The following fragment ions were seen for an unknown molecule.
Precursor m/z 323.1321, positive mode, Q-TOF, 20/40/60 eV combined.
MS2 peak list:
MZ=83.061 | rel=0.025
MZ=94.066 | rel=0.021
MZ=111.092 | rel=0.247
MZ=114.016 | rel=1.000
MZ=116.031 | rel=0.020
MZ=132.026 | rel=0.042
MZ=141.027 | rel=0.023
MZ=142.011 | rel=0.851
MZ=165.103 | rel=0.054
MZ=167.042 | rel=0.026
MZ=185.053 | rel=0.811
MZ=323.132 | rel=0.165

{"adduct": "[M+H]+", "formula": "C15H16F2N4O2", "smiles": "CC(NC(=O)c1ncc(F)cc1F)c1nc(C2CCCC2)no1", "name": "N-[1-(3-cyclopentyl-1,2,4-oxadiazol-5-yl)ethyl]-3,5-difluoropyridine-2-carboxamide"}
